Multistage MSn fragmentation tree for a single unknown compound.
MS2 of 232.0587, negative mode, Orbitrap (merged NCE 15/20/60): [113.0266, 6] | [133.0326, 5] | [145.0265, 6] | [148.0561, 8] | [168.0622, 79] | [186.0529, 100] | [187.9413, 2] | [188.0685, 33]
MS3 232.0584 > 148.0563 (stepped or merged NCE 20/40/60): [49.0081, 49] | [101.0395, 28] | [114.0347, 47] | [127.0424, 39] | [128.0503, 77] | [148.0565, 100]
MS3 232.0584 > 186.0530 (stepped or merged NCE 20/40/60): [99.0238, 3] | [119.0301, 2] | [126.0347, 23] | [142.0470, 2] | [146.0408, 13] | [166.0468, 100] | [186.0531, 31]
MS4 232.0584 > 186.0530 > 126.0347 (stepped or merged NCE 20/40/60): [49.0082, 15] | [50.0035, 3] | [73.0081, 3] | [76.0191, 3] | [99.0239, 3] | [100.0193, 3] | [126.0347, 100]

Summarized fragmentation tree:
C10H9F3NO2- -(CH2F2O2)-> C9H7FN-
C10H9F3NO2- -(CH2O2)-> C9H7F3N- -(F3H3)-> C9H4N-
1. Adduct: [M-H]-
2. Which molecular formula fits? C10H10F3NO2
3. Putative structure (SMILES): CNC(C(=O)O)c1ccc(C(F)(F)F)cc1
